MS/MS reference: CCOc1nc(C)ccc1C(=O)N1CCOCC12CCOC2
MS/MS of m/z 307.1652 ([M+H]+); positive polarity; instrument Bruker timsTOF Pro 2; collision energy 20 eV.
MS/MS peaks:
#Peak m/z  relative abundance [%]
83.0498  5
126.0919  2
136.0397  61
144.1023  5
164.0713  100
179.0821  6
279.1346  11
307.1659  74
Ion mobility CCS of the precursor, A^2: 170.0
